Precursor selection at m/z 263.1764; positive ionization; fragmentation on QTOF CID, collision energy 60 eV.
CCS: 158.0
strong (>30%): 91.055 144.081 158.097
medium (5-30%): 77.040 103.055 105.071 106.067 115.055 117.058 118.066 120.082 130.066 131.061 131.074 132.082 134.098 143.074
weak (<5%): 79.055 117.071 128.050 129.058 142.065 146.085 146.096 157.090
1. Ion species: [M+H]+
2. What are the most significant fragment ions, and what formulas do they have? 158.097 C11H12N+; 144.081 C10H10N+; 143.074 C10H9N+; 118.066 C8H8N+; 91.055 C7H7+
3. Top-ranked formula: C15H22N2O2
4. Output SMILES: CCC1CN(C)c2ccccc2CN1C(=O)COC
